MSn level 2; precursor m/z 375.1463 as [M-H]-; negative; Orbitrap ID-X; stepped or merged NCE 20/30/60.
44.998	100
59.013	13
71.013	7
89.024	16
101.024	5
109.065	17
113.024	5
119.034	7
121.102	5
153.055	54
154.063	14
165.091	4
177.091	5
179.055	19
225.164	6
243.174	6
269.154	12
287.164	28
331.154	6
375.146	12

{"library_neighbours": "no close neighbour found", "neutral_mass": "376.1522", "formula": "C20H24O7", "class": "Prenol lipids", "smiles": "CC(=CC=CC1(C)OC(=O)C23CC=C(C(=O)O)CCC2(O)C1CC3)C(=O)O", "name": "Demethoxydeacetoxypseudolaric acid b"}
